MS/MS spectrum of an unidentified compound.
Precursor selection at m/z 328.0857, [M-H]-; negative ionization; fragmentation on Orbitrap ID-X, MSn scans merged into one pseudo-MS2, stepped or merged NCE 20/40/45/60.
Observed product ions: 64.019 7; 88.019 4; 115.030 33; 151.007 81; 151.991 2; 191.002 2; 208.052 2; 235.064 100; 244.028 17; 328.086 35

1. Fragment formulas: 244.028 C12H7ClN3O-; 88.019 C6H2N-; 64.019 C4H2N-
2. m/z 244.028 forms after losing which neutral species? C5H8O
3. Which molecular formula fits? C17H16ClN3O2
4. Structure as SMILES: CCCCC(=O)Nc1ccc(-c2nc3ncccc3o2)c(Cl)c1
